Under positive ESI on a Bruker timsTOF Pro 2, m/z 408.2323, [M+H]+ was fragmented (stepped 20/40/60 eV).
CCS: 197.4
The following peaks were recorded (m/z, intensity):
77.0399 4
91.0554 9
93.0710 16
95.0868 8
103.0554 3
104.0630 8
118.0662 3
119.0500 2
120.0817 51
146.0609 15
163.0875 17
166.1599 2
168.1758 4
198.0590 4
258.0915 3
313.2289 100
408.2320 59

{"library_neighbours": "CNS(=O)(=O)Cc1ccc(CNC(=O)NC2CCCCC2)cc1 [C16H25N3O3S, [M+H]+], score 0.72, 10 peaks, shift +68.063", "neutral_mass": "407.2243", "formula": "C21H33N3O3S", "fragments": "313.2289 C20H29N2O+, 163.0875 C9H11N2O+, 146.0609 C9H8NO+, 120.0817 C8H10N+, 93.0710 C7H9+", "rdbe": "7", "smiles": "CNS(=O)(=O)Cc1ccc(CNC(=O)NC2CCC3(CCCCC3)CC2)cc1"}
